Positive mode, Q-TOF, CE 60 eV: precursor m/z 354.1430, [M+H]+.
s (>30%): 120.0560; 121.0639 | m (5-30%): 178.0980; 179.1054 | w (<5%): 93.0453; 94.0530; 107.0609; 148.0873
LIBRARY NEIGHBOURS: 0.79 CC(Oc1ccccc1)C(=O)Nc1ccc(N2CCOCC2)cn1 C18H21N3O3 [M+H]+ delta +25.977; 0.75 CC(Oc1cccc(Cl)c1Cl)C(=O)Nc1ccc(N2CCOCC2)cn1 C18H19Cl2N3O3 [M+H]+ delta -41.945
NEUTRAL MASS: 353.1351
FORMULA: C17H18F3N3O2
FRAGMENTS: 178.0980 C9H12N3O+; 120.0560 C6H6N3+; 93.0453 C5H5N2+
SMILES: Cc1cc(C(=O)N2CC(O)CC2c2cccc(C(F)(F)F)c2)n(C)n1
